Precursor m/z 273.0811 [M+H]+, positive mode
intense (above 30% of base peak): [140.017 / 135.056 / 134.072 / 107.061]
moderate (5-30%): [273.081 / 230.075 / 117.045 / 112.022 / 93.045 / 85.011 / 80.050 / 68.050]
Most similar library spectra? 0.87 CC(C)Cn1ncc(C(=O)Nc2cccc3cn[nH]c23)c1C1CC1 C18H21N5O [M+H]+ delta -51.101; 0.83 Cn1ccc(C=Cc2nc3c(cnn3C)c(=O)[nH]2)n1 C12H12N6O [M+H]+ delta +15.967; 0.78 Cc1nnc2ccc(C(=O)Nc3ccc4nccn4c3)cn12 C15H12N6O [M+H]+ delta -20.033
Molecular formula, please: C13H12N4OS
Main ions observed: 107.061 C6H7N2+; 93.045 C5H5N2+
Output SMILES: Cc1csc2[nH]c(C=Cc3ccn(C)n3)nc(=O)c12
MS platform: Bruker timsTOF Pro 2
CE: 40 eV
CCS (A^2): 163.6
